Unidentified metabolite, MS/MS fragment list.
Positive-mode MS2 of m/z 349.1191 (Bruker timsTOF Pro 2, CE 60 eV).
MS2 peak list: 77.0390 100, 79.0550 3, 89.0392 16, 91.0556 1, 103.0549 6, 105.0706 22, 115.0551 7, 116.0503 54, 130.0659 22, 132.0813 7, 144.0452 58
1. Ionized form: [M+H]+
2. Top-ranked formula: C20H16N2O4
3. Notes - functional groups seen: carboxylic acid; amide; benzene ring
4. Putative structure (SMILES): O=C(O)C1Cc2ccccc2CN1C(=O)c1cc(-c2ccccc2)no1
